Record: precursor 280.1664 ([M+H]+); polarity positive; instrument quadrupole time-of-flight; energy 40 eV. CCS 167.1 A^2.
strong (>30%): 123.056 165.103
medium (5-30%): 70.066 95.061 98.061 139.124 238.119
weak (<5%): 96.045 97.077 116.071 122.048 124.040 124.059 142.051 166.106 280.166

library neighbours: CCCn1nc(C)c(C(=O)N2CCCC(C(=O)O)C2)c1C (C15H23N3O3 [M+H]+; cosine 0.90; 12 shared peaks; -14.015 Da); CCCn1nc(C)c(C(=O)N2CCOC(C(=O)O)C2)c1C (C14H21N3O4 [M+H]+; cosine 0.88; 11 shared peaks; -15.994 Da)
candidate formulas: C11H22FN3O4 (-1.1 ppm), C14H21N3O3 (+3.0 ppm), C11H25N3O3S (-9.1 ppm); 12 CHNOPSFCl formulas within 10 ppm
formula: C14H21N3O3
fragments: 238.119 C11H16N3O3+; 165.103 C9H13N2O+; 142.051 C6H8NO3+; 139.124 C8H15N2+; 123.056 C6H7N2O+; 98.061 C5H8NO+; 95.061 C5H7N2+; 70.066 C4H8N+
neutral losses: C3H6 (propene) to 238.119
smiles: CCCn1nc(C)c(C(=O)N2CCC(C(=O)O)C2)c1C
